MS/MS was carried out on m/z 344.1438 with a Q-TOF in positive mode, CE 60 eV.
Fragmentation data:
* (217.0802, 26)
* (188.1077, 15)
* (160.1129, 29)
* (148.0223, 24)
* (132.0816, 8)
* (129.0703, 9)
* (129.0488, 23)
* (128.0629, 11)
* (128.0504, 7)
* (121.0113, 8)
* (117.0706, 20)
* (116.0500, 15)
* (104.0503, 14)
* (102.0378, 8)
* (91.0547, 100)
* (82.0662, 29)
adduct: [M+H]+
neutral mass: 343.1354
precursor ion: C18H22N3O2S+
formula: C18H21N3O2S
rdbe: 10
smiles: CCc1ncsc1NC(=O)C(c1ccccc1)N1CCCCC1=O
